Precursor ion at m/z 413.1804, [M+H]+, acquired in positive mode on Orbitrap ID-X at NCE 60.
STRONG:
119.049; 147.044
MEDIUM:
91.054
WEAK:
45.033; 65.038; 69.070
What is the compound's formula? C20H28O9
Q: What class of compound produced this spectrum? Fatty acyl glycosides
Present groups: ester; phenol; alcohol; glycoside; benzene ring
Can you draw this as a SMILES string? C(=O)(C=Cc1ccc(O)cc1)OC(C)CC(C)OC1OC(CO)C(O)C(O)C1O
